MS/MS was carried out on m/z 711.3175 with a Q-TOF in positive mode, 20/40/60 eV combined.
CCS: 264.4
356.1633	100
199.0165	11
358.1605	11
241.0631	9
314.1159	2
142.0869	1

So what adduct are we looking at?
[2M+H]+
Give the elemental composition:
C18H26ClNO4
Assigned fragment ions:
356.1633 C18H27ClNO4+, 241.0631 C12H14ClO3+, 199.0165 C9H8ClO3+
Resolved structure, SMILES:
c1c(C(=O)N2CC(C)C(CO)C2)cc(OCC)c(OCCC)c1Cl
